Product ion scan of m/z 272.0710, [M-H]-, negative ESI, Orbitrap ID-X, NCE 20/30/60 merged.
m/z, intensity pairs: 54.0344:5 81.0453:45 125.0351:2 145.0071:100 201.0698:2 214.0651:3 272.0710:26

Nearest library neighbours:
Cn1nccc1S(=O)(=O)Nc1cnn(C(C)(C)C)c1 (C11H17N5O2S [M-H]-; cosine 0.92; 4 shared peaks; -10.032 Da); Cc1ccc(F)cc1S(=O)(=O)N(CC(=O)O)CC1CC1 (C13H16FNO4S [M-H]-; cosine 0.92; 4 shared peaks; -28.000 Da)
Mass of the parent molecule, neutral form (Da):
273.0783
Elemental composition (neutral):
C10H15N3O4S
Top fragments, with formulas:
214.0651 C8H12N3O2S-, 145.0071 C4H5N2O2S-, 81.0453 C4H5N2-, 54.0344 C3H4N-
Structural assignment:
Cn1cc(S(=O)(=O)N(CC(=O)O)CC2CC2)cn1
